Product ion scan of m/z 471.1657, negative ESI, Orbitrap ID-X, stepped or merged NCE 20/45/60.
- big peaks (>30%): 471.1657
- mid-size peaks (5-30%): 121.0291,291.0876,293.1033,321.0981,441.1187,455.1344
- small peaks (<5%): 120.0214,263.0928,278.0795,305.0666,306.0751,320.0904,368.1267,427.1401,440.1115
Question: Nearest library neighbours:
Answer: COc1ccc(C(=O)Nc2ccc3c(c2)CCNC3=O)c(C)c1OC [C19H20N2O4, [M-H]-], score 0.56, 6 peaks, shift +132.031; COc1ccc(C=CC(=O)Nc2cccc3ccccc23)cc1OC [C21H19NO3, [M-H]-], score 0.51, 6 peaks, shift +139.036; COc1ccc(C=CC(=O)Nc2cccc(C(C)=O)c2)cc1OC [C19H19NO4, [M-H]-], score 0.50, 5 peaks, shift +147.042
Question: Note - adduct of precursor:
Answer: [M-H]-
Question: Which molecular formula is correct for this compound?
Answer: C26H24N4O5
Question: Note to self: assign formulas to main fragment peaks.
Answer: 455.1344 C25H19N4O5-, 441.1187 C24H17N4O5-, 321.0981 C17H13N4O3-, 293.1033 C16H13N4O2-, 291.0876 C16H11N4O2-, 121.0291 C7H5O2-
Question: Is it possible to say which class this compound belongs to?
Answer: Benzenoids > Benzene and substituted derivatives > Anilides
Question: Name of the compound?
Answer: Lotamilast
Question: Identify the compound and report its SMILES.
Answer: CNc1nc(-c2cccc(NC(=O)c3ccc(C(=O)OC)cc3)c2)c2cc(OC)c(OC)cc2n1
